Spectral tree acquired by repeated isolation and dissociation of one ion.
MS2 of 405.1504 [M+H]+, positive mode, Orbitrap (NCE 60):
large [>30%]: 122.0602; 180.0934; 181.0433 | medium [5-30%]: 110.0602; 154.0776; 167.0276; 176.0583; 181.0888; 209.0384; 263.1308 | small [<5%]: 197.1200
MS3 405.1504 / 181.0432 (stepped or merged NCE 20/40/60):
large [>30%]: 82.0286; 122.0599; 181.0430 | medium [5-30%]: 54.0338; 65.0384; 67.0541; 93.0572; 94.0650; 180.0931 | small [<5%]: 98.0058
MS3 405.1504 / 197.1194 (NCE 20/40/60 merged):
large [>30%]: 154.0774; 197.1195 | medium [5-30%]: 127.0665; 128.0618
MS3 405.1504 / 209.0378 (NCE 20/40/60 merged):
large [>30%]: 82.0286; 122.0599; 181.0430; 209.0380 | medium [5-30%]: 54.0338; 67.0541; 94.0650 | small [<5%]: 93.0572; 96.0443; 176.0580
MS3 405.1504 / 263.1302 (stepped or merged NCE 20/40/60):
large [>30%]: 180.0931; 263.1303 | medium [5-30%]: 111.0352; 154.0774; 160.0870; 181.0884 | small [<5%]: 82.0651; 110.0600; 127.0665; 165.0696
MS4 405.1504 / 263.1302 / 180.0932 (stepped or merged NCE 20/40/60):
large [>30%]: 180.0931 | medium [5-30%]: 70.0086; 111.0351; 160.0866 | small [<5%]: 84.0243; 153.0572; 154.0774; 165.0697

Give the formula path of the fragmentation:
C18H22FN6O2S+, minus C10H13FN4O gives C8H9N2OS+
C18H22FN6O2S+, minus C9H8N2O2S gives C9H14FN4+
C18H22FN6O2S+, minus C9H13FN4 gives C9H9N2O2S+
C18H22FN6O2S+, minus C5H6N2OS gives C13H16FN4O+, minus C4H5NO gives C9H11FN3+
{"formula": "C18H21FN6O2S", "smiles": "Cc1ncnc(N2CCN(C(=O)CC3CSc4ncc(C)c(=O)n43)CC2)c1F"}
